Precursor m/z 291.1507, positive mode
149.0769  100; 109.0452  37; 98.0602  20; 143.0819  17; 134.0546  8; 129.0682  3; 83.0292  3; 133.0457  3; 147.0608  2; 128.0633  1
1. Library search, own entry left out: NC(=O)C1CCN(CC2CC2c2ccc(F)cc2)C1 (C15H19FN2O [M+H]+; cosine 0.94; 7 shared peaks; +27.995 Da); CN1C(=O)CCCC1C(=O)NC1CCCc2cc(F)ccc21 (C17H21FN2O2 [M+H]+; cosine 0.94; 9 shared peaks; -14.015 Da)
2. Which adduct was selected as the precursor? [M+H]+
3. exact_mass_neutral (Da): 290.1431
4. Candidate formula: C16H19FN2O2
5. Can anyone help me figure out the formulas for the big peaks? 149.0769 C10H10F+; 143.0819 C6H11N2O2+; 134.0546 C9H7F+; 109.0452 C7H6F+; 98.0602 C5H8NO+
6. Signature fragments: 109.0452 = fluorobenzyl
7. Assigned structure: O=C1CCCC(C(=O)NC2CCCc3cc(F)ccc32)N1
8. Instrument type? Bruker timsTOF Pro 2
9. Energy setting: stepped 20/40/60 eV
10. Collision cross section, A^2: 175.3
